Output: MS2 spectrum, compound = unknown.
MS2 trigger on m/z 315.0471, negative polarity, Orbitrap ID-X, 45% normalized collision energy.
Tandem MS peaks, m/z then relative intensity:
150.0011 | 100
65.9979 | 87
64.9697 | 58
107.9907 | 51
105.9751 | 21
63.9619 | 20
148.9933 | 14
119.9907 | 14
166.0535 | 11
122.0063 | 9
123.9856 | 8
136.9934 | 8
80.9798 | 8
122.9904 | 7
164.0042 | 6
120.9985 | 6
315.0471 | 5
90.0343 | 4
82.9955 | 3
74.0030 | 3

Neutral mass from [M-H]-: 315.0471 + 1.0073 = 316.0544 Da.
Tolerance 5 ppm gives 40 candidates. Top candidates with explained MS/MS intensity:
C13H9FN6OS +0.4 ppm, 82%
C12H16N2O4S2 -2.4 ppm, 100%
C10H10F2N6O2S -3.2 ppm, 100%
C12H13FN2O5S +4.6 ppm, 100%
C11H14FN4O2PS -4.9 ppm, 100%
Equal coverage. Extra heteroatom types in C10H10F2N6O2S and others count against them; C12H16N2O4S2 stands (-2.4 ppm, RDBE 6).
Assigned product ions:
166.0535 C5H12NO3S-, loss of C7H3NOS
150.0011 C7H4NOS-, loss of C5H11NO3S
148.9933 C7H3NOS-, loss of C5H12NO3S
119.9907 C6H2NS-, loss of C6H13NO4S
65.9979 C3NO-, loss of C9H15NO3S2
64.9697 HO2S-, loss of C12H14N2O2S
63.9619 O2S-, loss of C12H15N2O2S
Note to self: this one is c1c(-c2ccno2)csc1S(=O)(=O)NCCCOCC, C12H16N2O4S2.
